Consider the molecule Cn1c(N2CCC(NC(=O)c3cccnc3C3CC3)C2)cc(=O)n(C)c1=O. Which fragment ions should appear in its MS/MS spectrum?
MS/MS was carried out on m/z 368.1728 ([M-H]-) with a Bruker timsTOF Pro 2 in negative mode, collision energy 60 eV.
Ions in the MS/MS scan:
LARGE [over 30%] at m/z 178.062; 163.038; 118.066; 116.050.
MEDIUM [5 to 30%] at m/z 180.077; 154.061; 135.044; 123.057 [C6H7N2O-]; 97.040; 92.050 [C6H6N-].
SMALL [up to 5%] at m/z 209.105; 138.064; 134.035; 134.013; 106.032 [C6H4NO-]; 93.058.
CCS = 205.2
